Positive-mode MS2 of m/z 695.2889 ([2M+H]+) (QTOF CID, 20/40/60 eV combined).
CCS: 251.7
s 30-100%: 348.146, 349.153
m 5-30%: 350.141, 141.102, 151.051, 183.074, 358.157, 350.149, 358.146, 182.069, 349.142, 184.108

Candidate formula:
C18H22ClN3O2
State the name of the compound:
3-{[1-(3-chlorophenyl)cyclopropyl]methyl}-1-[2-(3,5-dimethyl-1,2-oxazol-4-yl)ethyl]urea
What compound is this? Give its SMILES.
Cc1noc(C)c1CCNC(=O)NCC1(c2cccc(Cl)c2)CC1
